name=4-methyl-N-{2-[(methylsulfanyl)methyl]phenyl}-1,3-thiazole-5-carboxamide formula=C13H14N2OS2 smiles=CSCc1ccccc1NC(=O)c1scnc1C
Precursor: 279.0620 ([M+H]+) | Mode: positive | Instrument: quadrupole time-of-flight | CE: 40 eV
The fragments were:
Mass = 132.045 231.060 126.001 106.065 104.049 170.060 77.039 112.022 144.081 176.053 171.092 130.065 100.022 156.045 120.045 143.073
Rel. Int. = 100 24 16 15 7 7 6 5 5 4 4 4 3 3 3 3
Collision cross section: 163.7
